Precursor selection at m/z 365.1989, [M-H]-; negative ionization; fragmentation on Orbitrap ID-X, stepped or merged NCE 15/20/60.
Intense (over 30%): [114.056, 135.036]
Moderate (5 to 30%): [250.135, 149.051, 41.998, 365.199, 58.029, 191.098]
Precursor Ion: C18H26FN4O3-
Formula: C18H27FN4O3
Rdbe: 7
Smiles: CC(=O)N1CCCN(c2ccc(F)cc2NC(=O)NC(C)(C)CO)CC1
